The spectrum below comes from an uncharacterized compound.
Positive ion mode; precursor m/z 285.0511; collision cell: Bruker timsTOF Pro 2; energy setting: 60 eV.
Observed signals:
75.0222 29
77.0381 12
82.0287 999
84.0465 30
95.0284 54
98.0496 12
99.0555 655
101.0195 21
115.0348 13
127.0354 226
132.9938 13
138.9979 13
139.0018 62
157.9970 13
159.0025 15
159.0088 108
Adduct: [M+H]+
Formula: C12H10F2N2O2S
Smiles: Cc1cc(NC(=O)CSc2ccc(F)cc2F)on1
